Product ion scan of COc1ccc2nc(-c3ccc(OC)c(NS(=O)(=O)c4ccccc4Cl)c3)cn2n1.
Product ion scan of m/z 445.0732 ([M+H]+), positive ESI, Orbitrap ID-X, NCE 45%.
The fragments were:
strong (>30%): 241.108 269.103 270.111
medium (5-30%): 225.090 239.093 240.101 253.084 255.088
